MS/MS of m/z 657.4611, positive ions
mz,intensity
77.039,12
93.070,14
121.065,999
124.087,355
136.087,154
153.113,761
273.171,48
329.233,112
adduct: [2M+H]+
formula: C19H28N4O
precursor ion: C38H57N8O2+
fragments: 153.113 C7H13N4+, 124.087 C6H10N3+, 121.065 C8H9O+
smiles: CC(NCc1nnc2n1CCCC2)c1ccc(OC(C)(C)C)cc1
name: {1-[4-(tert-butoxy)phenyl]ethyl}({5H,6H,7H,8H-[1,2,4]triazolo[4,3-a]pyridin-3-yl}methyl)amine
instrument: Bruker timsTOF Pro 2
collision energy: 60 eV
ccs: 260.3
